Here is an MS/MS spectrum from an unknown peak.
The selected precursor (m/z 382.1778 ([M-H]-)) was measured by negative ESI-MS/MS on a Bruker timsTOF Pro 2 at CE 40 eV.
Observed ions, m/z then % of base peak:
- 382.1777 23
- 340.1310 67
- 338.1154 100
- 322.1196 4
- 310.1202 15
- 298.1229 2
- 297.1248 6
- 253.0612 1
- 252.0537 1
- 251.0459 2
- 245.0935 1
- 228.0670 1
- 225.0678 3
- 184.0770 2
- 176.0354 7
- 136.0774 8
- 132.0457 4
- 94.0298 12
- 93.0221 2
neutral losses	C3H6 (propene) to 340.1310
formula	C21H25N3O4
rdbe	11
groups	amide, benzene ring, pyridine, morpholine
smiles	Cc1ccc(NC(=O)c2ccc(OC(C)C)nc2)cc1C(=O)N1CCOCC1
